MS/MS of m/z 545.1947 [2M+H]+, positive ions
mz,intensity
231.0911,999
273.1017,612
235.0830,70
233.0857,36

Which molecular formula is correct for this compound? C10H16N4O3S. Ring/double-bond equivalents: 5. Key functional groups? amide, sulfonamide, piperazine, pyrazole. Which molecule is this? 1-{4-[(5-methyl-1H-pyrazol-4-yl)sulfonyl]piperazin-1-yl}ethan-1-one. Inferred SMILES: CC(=O)N1CCN(S(=O)(=O)c2cn[nH]c2C)CC1. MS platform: Bruker timsTOF Pro 2. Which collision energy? 40 eV. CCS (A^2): 219.0.
